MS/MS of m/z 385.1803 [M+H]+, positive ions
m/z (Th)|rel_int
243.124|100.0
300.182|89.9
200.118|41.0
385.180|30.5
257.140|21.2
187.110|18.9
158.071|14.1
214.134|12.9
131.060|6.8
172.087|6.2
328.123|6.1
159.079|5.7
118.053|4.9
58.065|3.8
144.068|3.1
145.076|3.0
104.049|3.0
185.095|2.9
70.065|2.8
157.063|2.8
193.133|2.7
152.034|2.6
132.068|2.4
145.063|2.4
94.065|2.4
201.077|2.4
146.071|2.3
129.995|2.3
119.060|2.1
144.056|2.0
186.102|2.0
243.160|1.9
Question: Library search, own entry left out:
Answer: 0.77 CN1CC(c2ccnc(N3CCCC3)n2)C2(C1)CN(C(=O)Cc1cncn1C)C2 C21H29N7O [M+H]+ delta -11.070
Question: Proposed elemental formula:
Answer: C19H24N6OS
Question: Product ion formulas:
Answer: 300.182 C16H22N5O+, 257.140 C14H17N4O+, 243.124 C13H15N4O+, 214.134 C13H16N3+, 200.118 C12H14N3+, 187.110 C11H13N3+, 158.071 C9H8N3+, 131.060 C8H7N2+
Question: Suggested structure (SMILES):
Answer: N1(c2nccc(C3CN(C)CC34CN(C(=O)c3nccs3)C4)n2)CCCC1
Question: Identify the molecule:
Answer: 6-methyl-8-[2-(pyrrolidin-1-yl)pyrimidin-4-yl]-2-(1,3-thiazole-2-carbonyl)-2,6-diazaspiro[3.4]octane
Question: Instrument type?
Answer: Orbitrap ID-X, MSn scans merged into one pseudo-MS2
Question: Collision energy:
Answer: merged NCE 20/30/40/45/60
